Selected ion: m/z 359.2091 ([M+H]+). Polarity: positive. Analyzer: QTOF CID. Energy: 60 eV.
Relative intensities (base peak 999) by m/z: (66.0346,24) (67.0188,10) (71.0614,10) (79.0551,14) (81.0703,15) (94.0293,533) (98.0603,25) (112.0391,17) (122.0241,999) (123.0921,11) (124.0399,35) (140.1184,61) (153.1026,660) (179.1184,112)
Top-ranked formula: C19H26N4O3
Report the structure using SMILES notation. CC(C)Oc1ncccc1C(=O)N1CCCC(c2nnc(CC)o2)C1C
